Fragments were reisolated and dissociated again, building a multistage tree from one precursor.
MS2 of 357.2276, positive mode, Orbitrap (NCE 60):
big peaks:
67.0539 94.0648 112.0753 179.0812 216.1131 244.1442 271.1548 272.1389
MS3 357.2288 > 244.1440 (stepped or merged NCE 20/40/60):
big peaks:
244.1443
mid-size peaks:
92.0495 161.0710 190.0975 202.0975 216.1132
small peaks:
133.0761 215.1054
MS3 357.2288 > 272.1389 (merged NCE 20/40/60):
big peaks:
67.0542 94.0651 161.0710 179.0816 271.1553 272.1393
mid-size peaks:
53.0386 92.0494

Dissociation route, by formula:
C20H29N4O2+ -(C6H11NO)-> C14H18N3O+
C20H29N4O2+ -(C5H11N)-> C15H18N3O2+
{"adduct": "[M+H]+", "formula": "C20H28N4O2", "name": "N-CYCLOPENTYL-1-{2,5,6-TRIMETHYLFURO[2,3-D]PYRIMIDIN-4-YL}PIPERIDINE-3-CARBOXAMIDE", "smiles": "c12c(N3CCCC(C(=O)NC4CCCC4)C3)nc(C)nc1oc(C)c2C"}
